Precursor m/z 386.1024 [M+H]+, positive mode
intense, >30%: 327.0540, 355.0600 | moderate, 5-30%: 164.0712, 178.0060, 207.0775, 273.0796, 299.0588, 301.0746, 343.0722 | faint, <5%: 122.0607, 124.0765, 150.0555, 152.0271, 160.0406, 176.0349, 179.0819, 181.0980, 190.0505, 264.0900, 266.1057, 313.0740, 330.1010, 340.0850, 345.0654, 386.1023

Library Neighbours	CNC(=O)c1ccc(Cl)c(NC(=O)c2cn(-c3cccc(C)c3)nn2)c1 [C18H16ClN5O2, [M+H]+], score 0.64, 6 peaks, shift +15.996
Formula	C18H16ClN5O3
Fragments	355.0600 C17H12ClN4O3+, 179.0819 C9H11N2O2+, 164.0712 C9H10NO2+
Smiles	CNC(=O)c1ccc(OC)c(NC(=O)c2cn(-c3ccccc3Cl)nn2)c1
Instrument	Bruker timsTOF Pro 2
Collision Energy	20 eV
Ccs	199.7
